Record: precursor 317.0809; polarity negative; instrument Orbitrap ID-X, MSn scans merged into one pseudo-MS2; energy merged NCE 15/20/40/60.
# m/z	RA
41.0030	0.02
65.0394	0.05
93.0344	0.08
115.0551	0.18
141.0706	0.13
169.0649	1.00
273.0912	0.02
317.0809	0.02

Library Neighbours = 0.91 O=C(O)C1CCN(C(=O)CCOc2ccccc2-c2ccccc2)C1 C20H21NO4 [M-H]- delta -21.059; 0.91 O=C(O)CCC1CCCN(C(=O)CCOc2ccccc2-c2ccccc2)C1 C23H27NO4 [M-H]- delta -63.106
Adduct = [M-H]-
Formula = C20H14O4
Fragments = 169.0649 C12H9O-, 141.0706 C11H9-, 93.0344 C6H5O-, 65.0394 C5H5-
Class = Benzophenones
Name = Fendizoic acid
Smiles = O=C(O)c1ccccc1C(=O)c1ccc(O)c(-c2ccccc2)c1
